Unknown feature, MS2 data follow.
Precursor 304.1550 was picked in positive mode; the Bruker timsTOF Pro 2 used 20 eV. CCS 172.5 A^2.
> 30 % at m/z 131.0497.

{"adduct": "[M+H]+", "formula": "C17H21NO4", "smiles": "O=C(O)C(CNCc1cc2ccccc2o1)C1CCOCC1"}
